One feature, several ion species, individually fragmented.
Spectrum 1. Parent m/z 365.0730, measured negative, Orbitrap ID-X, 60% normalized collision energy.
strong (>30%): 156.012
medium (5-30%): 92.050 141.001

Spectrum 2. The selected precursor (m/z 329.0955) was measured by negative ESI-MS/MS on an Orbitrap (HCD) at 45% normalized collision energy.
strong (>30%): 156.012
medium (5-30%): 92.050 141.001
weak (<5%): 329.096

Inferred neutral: 330.1036 from 365.0730 as [M+Cl]-, 330.1028 from 329.0955 as [M-H]-
- What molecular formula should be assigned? C17H18N2O3S
- Give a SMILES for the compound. O=C1CC(CNS(=O)(=O)c2ccccc2)CN1c1ccccc1
